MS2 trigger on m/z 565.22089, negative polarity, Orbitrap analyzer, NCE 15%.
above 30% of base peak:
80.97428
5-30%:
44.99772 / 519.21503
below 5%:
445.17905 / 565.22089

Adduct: [M+HCOO]-
Candidate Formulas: C28H37ClO7 (-0.2 ppm), C14H31ClF6N10O2 (+0.5 ppm), C28H38FO4PS (+2.8 ppm); 175 CHNOPSFCl formulas within 5 ppm
Formula: C28H37ClO7
Fragments: 519.21503 C28H36ClO7-, 44.99772 CHO2-
Name: Beclomethasone dipropionate
Smiles: C1C2C3CCC4=CC(=O)C=CC4(C)C3(Cl)C(O)CC2(C)C(OC(=O)CC)(C(=O)COC(=O)CC)C1C
